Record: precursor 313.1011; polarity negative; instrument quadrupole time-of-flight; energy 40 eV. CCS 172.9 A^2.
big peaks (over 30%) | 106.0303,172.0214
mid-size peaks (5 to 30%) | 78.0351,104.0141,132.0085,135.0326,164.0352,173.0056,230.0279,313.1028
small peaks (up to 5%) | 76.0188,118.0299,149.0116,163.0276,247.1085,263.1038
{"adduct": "[M-H]-", "formula": "C14H16F2N2O4", "smiles": "O=C(COC1CCNCC1)Nc1ccc2c(c1)OC(F)(F)O2"}
